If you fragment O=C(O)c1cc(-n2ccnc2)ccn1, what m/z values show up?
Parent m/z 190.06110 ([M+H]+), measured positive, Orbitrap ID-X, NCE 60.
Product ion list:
mass_to_charge: [146.07097, 119.06006, 110.05976, 92.04916, 78.03347, 69.04438, 65.03828, 51.02273]
rel_int: [4, 9, 3, 7, 100, 100, 4, 16]
label: ["C8H8N3+", null, null, null, "C5H4N+", "C3H5N2+", null, null]
